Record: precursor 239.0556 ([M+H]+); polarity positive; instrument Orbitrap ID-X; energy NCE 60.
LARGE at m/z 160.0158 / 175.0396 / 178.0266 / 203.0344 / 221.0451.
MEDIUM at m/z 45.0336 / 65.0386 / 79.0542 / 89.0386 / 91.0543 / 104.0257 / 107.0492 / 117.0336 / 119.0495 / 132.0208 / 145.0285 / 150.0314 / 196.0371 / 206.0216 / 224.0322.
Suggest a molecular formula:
C11H10O6
Note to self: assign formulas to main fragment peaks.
224.0322 C10H8O6+, 221.0451 C11H9O5+, 206.0216 C10H6O5+, 203.0344 C11H7O4+, 178.0266 C9H6O4+, 175.0396 C10H7O3+, 160.0158 C9H4O3+, 89.0386 C7H5+
Diagnostic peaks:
91.0543 = benzyl/tropylium
Q: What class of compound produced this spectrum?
Benzoic acids and derivatives
Which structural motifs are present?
carboxylic acid, lactone, phenol, methoxy, benzene ring
Structure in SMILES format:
COc1cc2c(c(O)c1C(=O)O)C(=O)OCC2
